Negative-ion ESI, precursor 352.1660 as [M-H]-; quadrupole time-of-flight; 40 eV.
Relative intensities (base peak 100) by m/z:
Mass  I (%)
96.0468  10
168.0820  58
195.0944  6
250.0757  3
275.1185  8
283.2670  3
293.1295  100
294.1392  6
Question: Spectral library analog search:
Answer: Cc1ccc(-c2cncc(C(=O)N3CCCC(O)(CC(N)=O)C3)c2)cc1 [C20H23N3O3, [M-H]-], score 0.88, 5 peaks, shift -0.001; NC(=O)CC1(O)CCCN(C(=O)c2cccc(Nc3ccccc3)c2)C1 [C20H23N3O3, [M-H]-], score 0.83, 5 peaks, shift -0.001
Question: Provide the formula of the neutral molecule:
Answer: C20H23N3O3
Question: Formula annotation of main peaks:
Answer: 293.1295 C18H17N2O2-, 168.0820 C12H10N-, 96.0468 C5H6NO-
Question: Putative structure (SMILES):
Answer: Cc1cccc(-c2cncc(C(=O)N3CCCC(O)(CC(N)=O)C3)c2)c1
